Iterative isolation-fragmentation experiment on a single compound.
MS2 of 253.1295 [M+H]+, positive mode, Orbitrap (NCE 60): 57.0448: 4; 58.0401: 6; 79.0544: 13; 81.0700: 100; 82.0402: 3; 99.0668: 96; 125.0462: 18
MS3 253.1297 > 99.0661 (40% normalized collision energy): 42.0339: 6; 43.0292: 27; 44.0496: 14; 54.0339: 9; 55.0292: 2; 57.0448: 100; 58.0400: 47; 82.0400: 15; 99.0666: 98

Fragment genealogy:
C11H17N4O3+ -(C8H10O3)-> C3H7N4+
Formula: C11H16N4O3
Smiles: [nH]1nc(NC(=O)C2CCCC(C(=O)O)C2)nc1C
